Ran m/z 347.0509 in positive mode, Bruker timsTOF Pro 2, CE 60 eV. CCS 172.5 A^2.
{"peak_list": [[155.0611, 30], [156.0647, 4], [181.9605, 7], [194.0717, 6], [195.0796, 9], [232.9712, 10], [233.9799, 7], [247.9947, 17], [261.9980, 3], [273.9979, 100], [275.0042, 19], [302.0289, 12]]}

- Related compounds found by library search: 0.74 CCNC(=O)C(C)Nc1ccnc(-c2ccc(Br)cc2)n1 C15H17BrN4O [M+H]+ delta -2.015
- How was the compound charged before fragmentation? [M+H]+
- What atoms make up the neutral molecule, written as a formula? C15H15BrN4O
- Proposed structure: O=C(N)C1CCCN1c1ccnc(-c2ccc(Br)cc2)n1
- Give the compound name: (2S)-1-[2-(4-bromophenyl)pyrimidin-4-yl]pyrrolidine-2-carboxamide
